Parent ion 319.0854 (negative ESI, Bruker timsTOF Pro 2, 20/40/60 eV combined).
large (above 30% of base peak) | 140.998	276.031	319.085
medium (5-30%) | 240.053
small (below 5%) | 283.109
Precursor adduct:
[M-H]-
Ion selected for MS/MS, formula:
C16H16ClN2O3-
Assigned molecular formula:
C16H17ClN2O3
Total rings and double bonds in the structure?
9
Functional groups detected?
amide; benzene ring; pyridine; aryl chloride
Which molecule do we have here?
N-[2-chloro-4-(propan-2-yloxy)phenyl]-6-methyl-2-oxo-1,2-dihydropyridine-3-carboxamide
Top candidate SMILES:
Cc1ccc(C(=O)Nc2ccc(OC(C)C)cc2Cl)c(=O)[nH]1
